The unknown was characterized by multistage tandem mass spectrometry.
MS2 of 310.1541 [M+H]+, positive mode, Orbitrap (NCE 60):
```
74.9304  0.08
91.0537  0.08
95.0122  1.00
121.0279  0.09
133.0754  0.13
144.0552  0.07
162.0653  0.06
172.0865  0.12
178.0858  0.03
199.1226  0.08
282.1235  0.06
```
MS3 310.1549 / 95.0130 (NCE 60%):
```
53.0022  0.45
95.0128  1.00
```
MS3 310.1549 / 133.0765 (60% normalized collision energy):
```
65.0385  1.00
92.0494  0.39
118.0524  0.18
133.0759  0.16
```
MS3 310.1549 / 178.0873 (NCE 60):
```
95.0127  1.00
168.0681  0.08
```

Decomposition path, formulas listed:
C18H20N3O2+, minus C10H11NO2 gives C8H9N2+
Question: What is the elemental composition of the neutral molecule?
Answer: C18H19N3O2
Question: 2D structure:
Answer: CCOc1ccc(C=Nc2nc3ccccc3n2CC)c(O)c1
